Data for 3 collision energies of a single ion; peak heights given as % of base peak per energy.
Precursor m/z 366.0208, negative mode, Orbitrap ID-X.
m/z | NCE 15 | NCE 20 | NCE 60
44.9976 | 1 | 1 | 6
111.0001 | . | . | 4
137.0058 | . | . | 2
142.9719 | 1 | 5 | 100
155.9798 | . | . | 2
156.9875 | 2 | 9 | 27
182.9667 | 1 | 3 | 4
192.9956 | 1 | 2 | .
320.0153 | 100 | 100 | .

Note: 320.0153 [C15H11ClNO3S-] is the top peak at low CE, replaced by 142.9719 [C6H4ClS-] once the energy is high.
{"adduct": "[M+HCOO]-", "fragments": "320.0153 C15H11ClNO3S-, 156.9875 C7H6ClS-, 142.9719 C6H4ClS-", "formula": "C15H12ClNO3S", "smiles": "O=C(CSc1ccc(Cl)cc1)Nc1ccc2c(c1)OCO2"}
